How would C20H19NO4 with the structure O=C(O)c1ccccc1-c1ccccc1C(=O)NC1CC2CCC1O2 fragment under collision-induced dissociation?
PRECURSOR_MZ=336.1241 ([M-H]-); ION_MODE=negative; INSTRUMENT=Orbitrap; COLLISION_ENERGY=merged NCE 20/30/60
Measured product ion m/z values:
Ion at 41.9981, int. 56
Ion at 179.0498, int. 22
Ion at 196.0763, int. 72
Ion at 197.0603, int. 30
Ion at 236.1076, int. 27
Ion at 292.1342, int. 999
Ion at 336.1244, int. 429
